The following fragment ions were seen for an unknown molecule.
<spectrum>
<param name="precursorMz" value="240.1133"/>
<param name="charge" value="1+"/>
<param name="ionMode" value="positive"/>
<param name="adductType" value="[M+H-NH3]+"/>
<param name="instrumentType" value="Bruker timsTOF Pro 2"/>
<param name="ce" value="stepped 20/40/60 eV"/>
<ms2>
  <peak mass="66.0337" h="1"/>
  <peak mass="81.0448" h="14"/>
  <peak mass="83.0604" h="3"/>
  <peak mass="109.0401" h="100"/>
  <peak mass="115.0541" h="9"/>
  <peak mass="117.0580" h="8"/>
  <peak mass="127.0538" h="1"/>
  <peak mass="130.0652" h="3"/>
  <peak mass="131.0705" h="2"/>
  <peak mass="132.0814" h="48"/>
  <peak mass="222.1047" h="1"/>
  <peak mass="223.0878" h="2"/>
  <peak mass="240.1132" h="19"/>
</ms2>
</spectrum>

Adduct [M+H-NH3]+ -> M = 240.1133 + 16.0193 = 256.1326 Da
The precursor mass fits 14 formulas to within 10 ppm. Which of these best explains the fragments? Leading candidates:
C6H18ClFN8 -0.5 ppm, 90%
C14H16N4O +0.6 ppm, 98%
C11H17FN4O2 -3.8 ppm, 99%
C7H13FN10 +6.7 ppm, 46%
Rather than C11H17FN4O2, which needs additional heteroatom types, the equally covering C14H16N4O is selected (+0.6 ppm, RDBE 9).
Annotated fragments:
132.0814 C9H10N+, loss of C5H4N2O
117.0580 C8H7N+, loss of C6H7N2O
115.0541 C9H7+, loss of C5H7N3O
109.0401 C5H5N2O+, loss of C9H9N
81.0448 C4H5N2+, loss of C10H9NO
For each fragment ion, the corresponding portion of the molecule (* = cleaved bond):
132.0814 *C1Cc2ccccc2C1N
117.0580 *Cc1ccccc1C(*)N
115.0541 *C1Cc2ccccc2C1*
109.0401 *C(=O)c1c[nH]c(C)n1
Here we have N-[(1R,2R)-1-amino-2,3-dihydro-1H-inden-2-yl]-2-methyl-1H-imidazole-4-carboxamide, C14H16N4O, whose SMILES is Cc1nc(C(=O)NC2Cc3ccccc3C2N)c[nH]1.
